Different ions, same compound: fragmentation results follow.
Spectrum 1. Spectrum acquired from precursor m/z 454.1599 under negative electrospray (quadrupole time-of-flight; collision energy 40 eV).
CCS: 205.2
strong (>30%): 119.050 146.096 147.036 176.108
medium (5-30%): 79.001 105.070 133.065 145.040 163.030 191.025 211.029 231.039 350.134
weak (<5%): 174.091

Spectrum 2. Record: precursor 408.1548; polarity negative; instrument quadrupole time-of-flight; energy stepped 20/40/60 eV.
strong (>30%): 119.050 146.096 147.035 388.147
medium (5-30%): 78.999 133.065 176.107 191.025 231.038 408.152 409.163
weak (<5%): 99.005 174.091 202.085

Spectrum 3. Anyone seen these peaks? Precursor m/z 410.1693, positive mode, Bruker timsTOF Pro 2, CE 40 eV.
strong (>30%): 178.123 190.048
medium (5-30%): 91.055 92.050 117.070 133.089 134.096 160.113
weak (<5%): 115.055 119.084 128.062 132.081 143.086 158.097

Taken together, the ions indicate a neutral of 409.1617 from 454.1599 as [M+HCOO]-, 409.1621 from 408.1548 as [M-H]-, 409.1620 from 410.1693 as [M+H]+.
Formula: C20H22F3N3O3
Fragments: from the [M-H]- precursor, 388.147 C20H20F2N3O3-; 176.107 C11H14NO-; 146.096 C10H12N-; 133.065 C9H9O-; 119.050 C8H7O-
Smiles: CC1(c2ccccc2)CN(C(=O)NCc2cccnc2OCC(F)(F)F)CCO1
